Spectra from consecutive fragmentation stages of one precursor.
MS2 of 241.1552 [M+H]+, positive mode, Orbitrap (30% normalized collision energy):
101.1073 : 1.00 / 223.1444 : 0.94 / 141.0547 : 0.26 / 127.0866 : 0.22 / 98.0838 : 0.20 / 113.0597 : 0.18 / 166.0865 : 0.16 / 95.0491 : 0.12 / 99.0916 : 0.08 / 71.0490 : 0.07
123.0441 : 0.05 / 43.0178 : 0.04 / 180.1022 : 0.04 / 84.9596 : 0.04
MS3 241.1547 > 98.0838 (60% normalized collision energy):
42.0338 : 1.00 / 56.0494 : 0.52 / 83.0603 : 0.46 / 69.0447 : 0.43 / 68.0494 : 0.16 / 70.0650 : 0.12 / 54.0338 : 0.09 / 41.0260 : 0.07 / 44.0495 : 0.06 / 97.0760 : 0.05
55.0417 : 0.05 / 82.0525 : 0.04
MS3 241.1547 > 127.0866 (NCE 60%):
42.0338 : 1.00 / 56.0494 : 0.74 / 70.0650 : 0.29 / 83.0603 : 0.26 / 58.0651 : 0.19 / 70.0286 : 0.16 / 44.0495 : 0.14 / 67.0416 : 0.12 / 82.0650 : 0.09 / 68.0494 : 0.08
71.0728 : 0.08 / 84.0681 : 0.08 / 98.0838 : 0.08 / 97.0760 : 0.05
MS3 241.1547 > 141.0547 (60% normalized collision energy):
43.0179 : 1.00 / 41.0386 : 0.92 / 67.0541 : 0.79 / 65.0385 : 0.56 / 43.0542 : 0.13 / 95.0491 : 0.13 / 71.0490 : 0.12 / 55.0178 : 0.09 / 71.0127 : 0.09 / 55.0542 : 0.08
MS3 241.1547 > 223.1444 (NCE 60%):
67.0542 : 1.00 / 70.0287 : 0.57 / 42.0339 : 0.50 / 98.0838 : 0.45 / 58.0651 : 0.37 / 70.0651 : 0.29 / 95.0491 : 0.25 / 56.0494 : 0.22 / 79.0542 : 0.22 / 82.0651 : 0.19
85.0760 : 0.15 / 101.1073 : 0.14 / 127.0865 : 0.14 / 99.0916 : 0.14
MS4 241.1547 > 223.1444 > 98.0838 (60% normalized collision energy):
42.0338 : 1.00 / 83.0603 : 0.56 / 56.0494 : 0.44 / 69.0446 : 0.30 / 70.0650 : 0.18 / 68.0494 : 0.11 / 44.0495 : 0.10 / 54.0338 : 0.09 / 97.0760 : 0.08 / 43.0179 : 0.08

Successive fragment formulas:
C12H21N2O3+ -(C7H11O3)-> C5H10N2+
C12H21N2O3+ -(C6H10O2)-> C6H11N2O+
C12H21N2O3+ -(C5H12N2)-> C7H9O3+
C12H21N2O3+ -(H2O)-> C12H19N2O2+ -(C7H9O2)-> C5H10N2+
FORMULA: C12H20N2O3
SMILES: CN1CCN(C(=O)C2C(C(=O)O)C2(C)C)CC1
NAME: (1R,3R)-2,2-dimethyl-3-(4-methylpiperazine-1-carbonyl)cyclopropane-1-carboxylic acid
